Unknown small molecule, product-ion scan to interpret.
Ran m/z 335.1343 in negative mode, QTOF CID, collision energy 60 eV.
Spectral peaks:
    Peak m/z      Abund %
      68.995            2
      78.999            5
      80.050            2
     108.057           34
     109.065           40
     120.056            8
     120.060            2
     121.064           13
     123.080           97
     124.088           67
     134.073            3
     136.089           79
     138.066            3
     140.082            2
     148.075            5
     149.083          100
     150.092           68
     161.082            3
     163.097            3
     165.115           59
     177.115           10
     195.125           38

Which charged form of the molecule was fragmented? [M-H]-
Neutral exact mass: 336.1409
Deduce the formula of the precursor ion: C13H18F3N4O3-
Give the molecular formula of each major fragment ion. 165.115 C8H13N4-; 149.083 C7H9N4-; 124.088 C6H10N3-
Which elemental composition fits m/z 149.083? C7H9N4-
What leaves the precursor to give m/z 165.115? C5H5F3O3
Give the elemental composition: C13H19F3N4O3
What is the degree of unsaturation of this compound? 5
What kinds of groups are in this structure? amide, morpholine, trifluoromethyl
Enter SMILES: CC(C)c1n[nH]c(C2CN(C(=O)COCC(F)(F)F)CCO2)n1
Which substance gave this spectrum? 1-{2-[3-(propan-2-yl)-1H-1,2,4-triazol-5-yl]morpholin-4-yl}-2-(2,2,2-trifluoroethoxy)ethan-1-one
